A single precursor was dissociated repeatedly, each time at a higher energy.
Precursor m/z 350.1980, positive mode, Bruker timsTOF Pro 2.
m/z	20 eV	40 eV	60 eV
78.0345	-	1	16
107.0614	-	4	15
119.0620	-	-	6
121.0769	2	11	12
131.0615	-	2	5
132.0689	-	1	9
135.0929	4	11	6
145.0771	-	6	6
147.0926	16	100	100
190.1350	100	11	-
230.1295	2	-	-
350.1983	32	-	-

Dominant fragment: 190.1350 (C11H16N3+) at low energy, 147.0926 (C9H11N2+) at high energy.
Adduct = [M+H]+
Fragments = 190.1350 C11H16N3+, 147.0926 C9H11N2+, 135.0929 C8H11N2+, 121.0769 C7H9N2+, 107.0614 C6H7N2+, 78.0345 C5H4N+
Formula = C20H23N5O
Smiles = c1ccc(-c2noc(CCN3CCCN(c4ccccn4)CC3)n2)cc1
Name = 1-[2-(3-phenyl-1,2,4-oxadiazol-5-yl)ethyl]-4-(pyridin-2-yl)-1,4-diazepane
